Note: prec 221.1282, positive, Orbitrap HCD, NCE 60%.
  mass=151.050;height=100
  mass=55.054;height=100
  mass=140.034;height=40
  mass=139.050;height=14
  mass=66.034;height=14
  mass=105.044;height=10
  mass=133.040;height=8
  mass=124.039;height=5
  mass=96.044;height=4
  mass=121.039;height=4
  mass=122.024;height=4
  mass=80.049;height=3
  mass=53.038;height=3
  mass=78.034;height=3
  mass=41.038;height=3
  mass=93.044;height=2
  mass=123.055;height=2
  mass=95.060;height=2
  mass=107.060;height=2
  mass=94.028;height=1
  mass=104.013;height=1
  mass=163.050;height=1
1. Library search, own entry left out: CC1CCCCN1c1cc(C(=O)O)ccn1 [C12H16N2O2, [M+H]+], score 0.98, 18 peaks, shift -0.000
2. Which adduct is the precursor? [M+H]+
3. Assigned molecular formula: C12H16N2O2
4. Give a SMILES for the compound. CCC1CCCN1c1cc(C(=O)O)ccn1
